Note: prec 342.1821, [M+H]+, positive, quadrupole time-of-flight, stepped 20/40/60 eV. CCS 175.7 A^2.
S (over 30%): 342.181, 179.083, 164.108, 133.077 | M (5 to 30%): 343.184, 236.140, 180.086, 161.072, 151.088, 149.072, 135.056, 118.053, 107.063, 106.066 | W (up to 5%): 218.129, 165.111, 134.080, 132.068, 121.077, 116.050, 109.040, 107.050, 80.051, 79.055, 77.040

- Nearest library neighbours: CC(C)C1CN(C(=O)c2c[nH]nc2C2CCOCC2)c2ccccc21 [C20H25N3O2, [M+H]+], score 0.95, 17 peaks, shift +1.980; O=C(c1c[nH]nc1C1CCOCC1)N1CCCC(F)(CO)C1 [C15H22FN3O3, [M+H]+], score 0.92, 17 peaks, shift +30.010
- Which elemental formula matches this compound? C19H23N3O3
- Annotate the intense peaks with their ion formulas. 179.083 C9H11N2O2+, 164.108 C10H14NO+, 161.072 C9H9N2O+, 133.077 C8H9N2+, 106.066 C7H8N+
- Groups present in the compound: amide, benzene ring, pyrazole
- Structure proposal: CC1CN(C(=O)c2c[nH]nc2C2CCOCC2)Cc2ccccc2O1
